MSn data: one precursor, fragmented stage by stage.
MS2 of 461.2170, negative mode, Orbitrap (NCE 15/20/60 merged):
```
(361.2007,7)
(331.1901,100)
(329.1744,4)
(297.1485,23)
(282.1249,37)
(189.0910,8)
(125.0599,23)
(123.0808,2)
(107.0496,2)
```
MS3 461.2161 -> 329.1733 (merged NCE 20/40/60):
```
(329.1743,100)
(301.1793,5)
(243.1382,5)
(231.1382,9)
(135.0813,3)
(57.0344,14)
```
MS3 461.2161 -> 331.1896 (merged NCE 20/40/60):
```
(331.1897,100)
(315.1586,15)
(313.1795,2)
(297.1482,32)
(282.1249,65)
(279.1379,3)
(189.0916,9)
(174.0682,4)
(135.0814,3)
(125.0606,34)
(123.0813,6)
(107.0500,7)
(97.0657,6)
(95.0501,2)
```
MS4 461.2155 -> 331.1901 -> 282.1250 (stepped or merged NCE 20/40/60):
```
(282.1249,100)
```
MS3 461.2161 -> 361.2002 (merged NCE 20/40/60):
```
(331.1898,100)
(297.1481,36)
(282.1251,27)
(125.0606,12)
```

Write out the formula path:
C25H33O8- -(C5H8O4)-> C20H25O4-
C25H33O8- -(C5H6O4)-> C20H27O4- -(C2H9O)-> C18H18O3-
C25H33O8- -(C4H4O3)-> C21H29O5-
1. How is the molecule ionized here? [M-H]-
2. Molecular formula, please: C25H34O8
3. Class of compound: Lipids and lipid-like molecules > Steroids and steroid derivatives > Pregnane steroids
4. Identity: hydrocortisone hemisuccinate
5. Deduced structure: CC12CCC(=O)C=C1CCC1C2C(O)CC2(C)C1CCC2(O)C(=O)COC(=O)CCC(=O)O
